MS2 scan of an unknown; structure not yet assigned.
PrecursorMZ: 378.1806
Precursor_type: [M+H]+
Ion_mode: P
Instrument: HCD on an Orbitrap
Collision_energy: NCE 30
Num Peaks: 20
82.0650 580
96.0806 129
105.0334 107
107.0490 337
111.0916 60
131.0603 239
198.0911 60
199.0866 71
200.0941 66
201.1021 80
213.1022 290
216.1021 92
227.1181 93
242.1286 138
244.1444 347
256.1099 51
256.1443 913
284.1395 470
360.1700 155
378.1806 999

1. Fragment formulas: 284.1395 C16H18N3O2+, 256.1443 C15H18N3O+, 244.1444 C14H18N3O+, 107.0490 C7H7O+, 82.0650 C5H8N+
2. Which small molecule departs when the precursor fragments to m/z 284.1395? C6H6O
3. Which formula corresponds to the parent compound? C22H23N3O3
4. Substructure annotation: amide, benzene ring, piperidine
5. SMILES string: O=C(COc1ccccc1)N1CCC(Cc2nnc(-c3ccccc3)o2)CC1
6. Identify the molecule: 2-PHENOXY-1-{4-[(5-PHENYL-1,3,4-OXADIAZOL-2-YL)METHYL]PIPERIDIN-1-YL}ETHAN-1-ONE
